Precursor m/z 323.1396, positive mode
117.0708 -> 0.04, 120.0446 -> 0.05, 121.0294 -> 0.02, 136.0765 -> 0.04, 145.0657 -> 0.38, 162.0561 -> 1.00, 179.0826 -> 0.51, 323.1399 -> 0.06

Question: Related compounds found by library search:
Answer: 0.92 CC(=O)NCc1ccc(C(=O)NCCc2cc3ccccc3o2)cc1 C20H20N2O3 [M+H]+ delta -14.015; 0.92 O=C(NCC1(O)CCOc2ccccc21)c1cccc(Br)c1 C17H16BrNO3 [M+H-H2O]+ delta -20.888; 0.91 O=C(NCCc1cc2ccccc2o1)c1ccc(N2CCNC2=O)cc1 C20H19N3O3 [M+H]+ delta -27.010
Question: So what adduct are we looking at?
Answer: [M+H]+
Question: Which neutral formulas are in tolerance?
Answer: C19H18N2O3 (+1.8 ppm), C17H23O4P (-3.3 ppm), C10H23N6O2PS (-5.5 ppm), C19H18F4 (-6.6 ppm); 47 CHNOPSFCl formulas within 10 ppm
Question: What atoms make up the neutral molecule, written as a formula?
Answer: C19H18N2O3
Question: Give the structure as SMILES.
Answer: CC(=O)Nc1ccc(C(=O)NCCc2cc3ccccc3o2)cc1
Question: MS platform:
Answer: Bruker timsTOF Pro 2
Question: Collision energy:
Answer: 20 eV
Question: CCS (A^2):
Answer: 181.5
